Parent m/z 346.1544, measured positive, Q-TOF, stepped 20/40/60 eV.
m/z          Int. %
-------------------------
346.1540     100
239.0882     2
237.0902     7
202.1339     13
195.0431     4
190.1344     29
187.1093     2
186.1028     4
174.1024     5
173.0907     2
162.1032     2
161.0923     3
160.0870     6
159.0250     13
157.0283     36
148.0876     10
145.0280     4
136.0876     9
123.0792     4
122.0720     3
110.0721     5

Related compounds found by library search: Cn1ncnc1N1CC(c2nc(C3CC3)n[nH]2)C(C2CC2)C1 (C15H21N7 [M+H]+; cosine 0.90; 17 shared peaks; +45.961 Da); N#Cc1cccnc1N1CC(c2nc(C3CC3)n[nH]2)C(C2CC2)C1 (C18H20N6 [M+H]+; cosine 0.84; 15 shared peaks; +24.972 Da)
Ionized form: [M+H]+
Elemental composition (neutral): C16H20ClN7
What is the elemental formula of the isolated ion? C16H21ClN7+
What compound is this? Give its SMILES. Nc1ncnc(N2CC(c3nc(C4CC4)n[nH]3)C(C3CC3)C2)c1Cl
